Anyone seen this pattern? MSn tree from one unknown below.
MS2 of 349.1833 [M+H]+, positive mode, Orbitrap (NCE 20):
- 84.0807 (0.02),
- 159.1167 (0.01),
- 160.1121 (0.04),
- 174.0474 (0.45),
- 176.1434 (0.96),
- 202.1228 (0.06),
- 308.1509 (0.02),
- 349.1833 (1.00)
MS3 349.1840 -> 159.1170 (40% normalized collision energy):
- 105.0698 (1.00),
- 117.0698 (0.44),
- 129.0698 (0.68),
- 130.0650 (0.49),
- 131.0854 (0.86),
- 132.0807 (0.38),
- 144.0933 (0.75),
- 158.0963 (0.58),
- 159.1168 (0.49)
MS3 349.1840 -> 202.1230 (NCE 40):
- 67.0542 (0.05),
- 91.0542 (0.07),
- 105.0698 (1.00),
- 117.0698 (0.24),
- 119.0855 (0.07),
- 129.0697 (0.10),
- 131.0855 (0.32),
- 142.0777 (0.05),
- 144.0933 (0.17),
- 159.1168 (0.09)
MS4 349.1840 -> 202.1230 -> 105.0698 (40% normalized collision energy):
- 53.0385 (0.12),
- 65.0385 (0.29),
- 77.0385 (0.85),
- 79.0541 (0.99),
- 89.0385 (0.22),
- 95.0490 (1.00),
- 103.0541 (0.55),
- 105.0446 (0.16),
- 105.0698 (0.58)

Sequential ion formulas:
C18H23F2N4O+ -(C6H8F2N4O)-> C12H15+
C18H23F2N4O+ -(C5H7F2N3)-> C13H16NO+ -(C5H7NO)-> C8H9+
Deduce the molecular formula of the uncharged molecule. C18H22F2N4O. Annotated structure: Cc1ccccc1C1CCN(C(=O)Nc2ccn(CC(F)F)n2)CC1.
